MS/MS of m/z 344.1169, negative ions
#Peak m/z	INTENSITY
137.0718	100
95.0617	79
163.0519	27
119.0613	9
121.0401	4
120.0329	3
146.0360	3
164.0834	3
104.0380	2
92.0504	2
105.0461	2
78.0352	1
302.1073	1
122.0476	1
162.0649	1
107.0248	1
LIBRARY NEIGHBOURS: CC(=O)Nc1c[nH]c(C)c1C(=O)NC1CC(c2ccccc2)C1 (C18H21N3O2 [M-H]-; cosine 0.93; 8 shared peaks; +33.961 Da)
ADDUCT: [M-H]-
FORMULA: C18H20ClN3O2
FRAGMENTS: 163.0519 C8H7N2O2-, 137.0718 C7H9N2O-, 121.0401 C6H5N2O-, 119.0613 C7H7N2-, 95.0617 C5H7N2-
SMILES: CC(=O)Nc1c[nH]c(C)c1C(=O)NC1CC(c2cccc(Cl)c2)C1
INSTRUMENT: Bruker timsTOF Pro 2
COLLISION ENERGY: 40 eV
CCS: 191.6
